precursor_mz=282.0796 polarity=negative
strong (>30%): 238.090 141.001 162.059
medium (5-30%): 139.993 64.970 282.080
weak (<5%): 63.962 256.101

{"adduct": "[M-H]-", "candidate_formulas": "C10H15F2NO6 (+0.5 ppm), C13H17NO4S (-3.4 ppm), C9H10F5N5 (+4.4 ppm); 13 CHNOPSFCl formulas within 5 ppm", "formula": "C13H17NO4S", "fragments": "238.090 C12H16NO2S-, 162.059 C6H12NO2S-, 141.001 C6H5O2S-, 139.993 C6H4O2S-, 64.970 HO2S-, 63.962 O2S-", "neutral_losses": "CO2 (carbon dioxide) to 238.090", "smiles": "CC1CCN(S(=O)(=O)c2ccc(C(=O)O)cc2)CC1", "instrument": "Orbitrap ID-X", "collision_energy": "NCE 30%"}
